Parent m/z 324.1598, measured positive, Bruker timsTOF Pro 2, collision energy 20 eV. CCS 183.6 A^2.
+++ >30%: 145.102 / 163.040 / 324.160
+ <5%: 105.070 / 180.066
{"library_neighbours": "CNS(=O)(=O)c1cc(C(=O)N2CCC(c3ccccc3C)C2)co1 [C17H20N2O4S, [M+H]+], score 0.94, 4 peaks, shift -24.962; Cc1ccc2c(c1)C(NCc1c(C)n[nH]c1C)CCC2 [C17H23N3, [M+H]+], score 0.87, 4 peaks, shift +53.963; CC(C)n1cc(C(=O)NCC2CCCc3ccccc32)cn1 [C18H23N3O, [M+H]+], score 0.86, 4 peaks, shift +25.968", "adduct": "[M+H]+", "neutral_mass": "323.1521", "formula": "C20H21NO3", "precursor_ion": "C20H22NO3+", "smiles": "C(=O)(OC)c1ccc(C(=O)NC(c2ccc(C)cc2)C2CC2)cc1"}
